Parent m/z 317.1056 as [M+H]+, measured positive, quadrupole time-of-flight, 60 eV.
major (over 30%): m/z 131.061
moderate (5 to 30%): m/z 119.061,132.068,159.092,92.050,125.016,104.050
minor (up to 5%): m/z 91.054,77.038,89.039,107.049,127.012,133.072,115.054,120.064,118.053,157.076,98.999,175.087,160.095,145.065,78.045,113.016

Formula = C17H17ClN2O2
Smiles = Cc1cc(OCC(O)Cn2cnc3ccccc32)ccc1Cl
Name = 1-(1H-1,3-benzodiazol-1-yl)-3-(4-chloro-3-methylphenoxy)propan-2-ol
